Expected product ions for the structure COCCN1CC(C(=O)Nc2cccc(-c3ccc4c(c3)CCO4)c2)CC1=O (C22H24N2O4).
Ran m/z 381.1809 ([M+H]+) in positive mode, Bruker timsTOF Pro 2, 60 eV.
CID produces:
m, 5–30 %: 88.076 [C4H10NO+] 152.063 [C12H8+] 165.071 [C13H9+] 167.086 [C13H11+]
s, > 30 %: 82.066 [C5H8N+] 110.061 [C6H8NO+] 195.081 [C14H11O+] 224.108 [C15H14NO+]
CCS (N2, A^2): 203.2
